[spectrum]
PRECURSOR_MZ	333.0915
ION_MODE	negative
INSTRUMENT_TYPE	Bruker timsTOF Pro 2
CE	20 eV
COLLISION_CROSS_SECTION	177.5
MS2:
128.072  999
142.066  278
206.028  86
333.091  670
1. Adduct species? [M-H]-
2. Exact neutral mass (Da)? 334.0987
3. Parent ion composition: C16H17N2O4S-
4. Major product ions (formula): 206.028 C10H8NO2S-; 142.066 C10H8N-; 128.072 C6H10NO2-
5. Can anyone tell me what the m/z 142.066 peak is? C10H8N-
6. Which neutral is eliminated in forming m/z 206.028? C6H9NO2
7. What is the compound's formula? C16H18N2O4S
8. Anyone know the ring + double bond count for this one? 9
9. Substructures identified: carboxylic acid, sulfonamide, benzene ring, pyridine, piperidine
10. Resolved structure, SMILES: O=C(O)C1CCCCN1S(=O)(=O)Cc1cccc2cccnc12
